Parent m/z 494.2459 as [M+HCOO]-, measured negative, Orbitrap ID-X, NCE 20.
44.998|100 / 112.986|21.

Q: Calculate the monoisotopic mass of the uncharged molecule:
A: 449.2479
Q: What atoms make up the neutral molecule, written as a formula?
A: C27H32FN3O2
Q: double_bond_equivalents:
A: 13
Q: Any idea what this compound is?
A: 1-({1-[(4-FLUOROPHENYL)METHYL]-1H-INDOL-2-YL}METHYL)-N-[(OXOLAN-2-YL)METHYL]PIPERIDINE-4-CARBOXAMIDE
Q: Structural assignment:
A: O=C(NCC1CCCO1)C1CCN(Cc2cc3ccccc3n2Cc2ccc(F)cc2)CC1
